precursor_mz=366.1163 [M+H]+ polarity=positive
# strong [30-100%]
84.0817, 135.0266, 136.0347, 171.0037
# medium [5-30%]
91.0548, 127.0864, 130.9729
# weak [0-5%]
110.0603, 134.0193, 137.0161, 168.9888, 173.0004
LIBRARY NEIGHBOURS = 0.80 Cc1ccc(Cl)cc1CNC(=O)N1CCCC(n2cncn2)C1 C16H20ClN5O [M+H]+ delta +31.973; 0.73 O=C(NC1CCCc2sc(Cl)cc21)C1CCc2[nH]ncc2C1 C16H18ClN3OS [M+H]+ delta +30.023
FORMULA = C16H20ClN5OS
FRAGMENTS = 171.0037 C8H8ClS+, 136.0347 C8H8S+, 135.0266 C8H7S+, 134.0193 C8H6S+, 130.9729 C5H4ClS+, 127.0864 C6H11N2O+, 84.0817 C5H10N+
SMILES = O=C(NC1CCCc2sc(Cl)cc21)N1CCCC(n2cncn2)C1
INSTRUMENT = Bruker timsTOF Pro 2
COLLISION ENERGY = 60 eV
CCS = 176.4
